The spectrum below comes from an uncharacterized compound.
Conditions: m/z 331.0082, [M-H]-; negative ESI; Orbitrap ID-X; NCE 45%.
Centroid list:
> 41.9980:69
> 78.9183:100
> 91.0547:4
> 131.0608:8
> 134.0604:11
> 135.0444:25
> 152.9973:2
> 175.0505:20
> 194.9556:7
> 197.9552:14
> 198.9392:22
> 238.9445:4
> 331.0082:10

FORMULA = C15H13BrN2O2
SMILES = Cc1cccc(C(=O)NNC(=O)c2cccc(Br)c2)c1
